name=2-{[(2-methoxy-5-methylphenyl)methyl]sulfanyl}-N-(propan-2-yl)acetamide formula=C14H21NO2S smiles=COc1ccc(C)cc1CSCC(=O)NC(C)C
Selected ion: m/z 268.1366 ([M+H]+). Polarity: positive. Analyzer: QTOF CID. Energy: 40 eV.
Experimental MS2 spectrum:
77.039 10
79.055 16
103.054 14
105.070 100
107.086 7
135.081 29
Ion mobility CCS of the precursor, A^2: 162.0
